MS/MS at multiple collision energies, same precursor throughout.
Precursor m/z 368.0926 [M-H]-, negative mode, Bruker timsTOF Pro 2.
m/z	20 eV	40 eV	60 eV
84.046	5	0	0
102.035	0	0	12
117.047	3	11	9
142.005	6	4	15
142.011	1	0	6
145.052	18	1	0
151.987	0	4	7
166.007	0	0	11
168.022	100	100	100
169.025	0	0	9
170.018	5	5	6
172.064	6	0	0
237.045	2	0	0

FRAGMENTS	168.022 C8H7ClNO-; 166.007 C8H5ClNO-; 145.052 C7H5N4-; 142.005 C6H5ClNO-; 102.035 C7H4N-
FORMULA	C18H16ClN5O2
SMILES	CC(C(=O)N1CCOc2ccc(Cl)cc21)n1nnc(-c2ccccc2)n1
NAME	1-(6-chloro-3,4-dihydro-2H-1,4-benzoxazin-4-yl)-2-(5-phenyl-2H-1,2,3,4-tetrazol-2-yl)propan-1-one
